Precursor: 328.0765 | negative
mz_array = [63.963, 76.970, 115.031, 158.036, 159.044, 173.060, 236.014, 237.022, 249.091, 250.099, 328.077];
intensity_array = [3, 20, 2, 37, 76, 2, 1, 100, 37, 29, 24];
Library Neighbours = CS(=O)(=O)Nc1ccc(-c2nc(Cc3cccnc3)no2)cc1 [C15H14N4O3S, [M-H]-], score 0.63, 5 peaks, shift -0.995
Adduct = [M-H]-
Candidate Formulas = C11H18F2NO6P (-0.6 ppm), C16H15N3O3S (+1.1 ppm), C12H18ClF2NO5 (-1.2 ppm), C15H17ClFNO4 (+2.3 ppm), C9H9F6N7 (+4.3 ppm); 36 CHNOPSFCl formulas within 5 ppm
Formula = C16H15N3O3S
Precursor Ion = C16H14N3O3S-
Fragments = 250.099 C15H12N3O-; 249.091 C15H11N3O-; 237.022 C9H7N3O3S-; 158.036 C8H4N3O-; 76.970 CHO2S-
Smiles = CS(=O)(=O)Nc1ccc2ncn(Cc3ccccc3)c(=O)c2c1
Name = N-(3-benzyl-4-oxo-3,4-dihydroquinazolin-6-yl)methanesulfonamide
Instrument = Orbitrap ID-X
Collision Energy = NCE 45%
